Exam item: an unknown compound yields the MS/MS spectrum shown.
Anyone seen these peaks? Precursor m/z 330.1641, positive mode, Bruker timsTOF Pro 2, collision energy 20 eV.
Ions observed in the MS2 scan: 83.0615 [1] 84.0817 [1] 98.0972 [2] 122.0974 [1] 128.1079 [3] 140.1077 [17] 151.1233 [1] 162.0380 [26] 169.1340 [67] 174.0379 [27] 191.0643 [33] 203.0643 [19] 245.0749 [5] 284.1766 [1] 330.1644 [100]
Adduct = [M+H]+
Formula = C18H23N3OS
Name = N-cyclopentyl-3-{[(4-phenyl-1,3-thiazol-2-yl)methyl]amino}propanamide
Smiles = O=C(CCNCc1nc(-c2ccccc2)cs1)NC1CCCC1
